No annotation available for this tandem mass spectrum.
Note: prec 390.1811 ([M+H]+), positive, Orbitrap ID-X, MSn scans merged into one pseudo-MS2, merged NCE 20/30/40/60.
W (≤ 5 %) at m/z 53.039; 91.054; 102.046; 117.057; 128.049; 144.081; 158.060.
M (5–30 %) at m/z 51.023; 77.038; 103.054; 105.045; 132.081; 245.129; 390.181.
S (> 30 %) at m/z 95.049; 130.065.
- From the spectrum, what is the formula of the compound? C23H23N3O3
- Translate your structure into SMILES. O=C1COCC(CC2CN(C(=O)Cn3ccc4ccccc43)c3ccccc32)N1
